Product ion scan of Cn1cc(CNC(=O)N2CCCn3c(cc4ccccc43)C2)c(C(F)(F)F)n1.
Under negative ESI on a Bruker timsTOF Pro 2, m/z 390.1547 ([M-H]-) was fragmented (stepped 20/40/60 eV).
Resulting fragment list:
abundant [30-100%]: 390.1543 [C19H19F3N5O-], 204.0393 [C7H5F3N3O-], 116.0509 [C8H6N-]
less abundant [5-30%]: 185.1087 [C12H13N2-], 149.0322 [C5H4F3N2-], 129.0583
low abundance [0-5%]: 157.0777
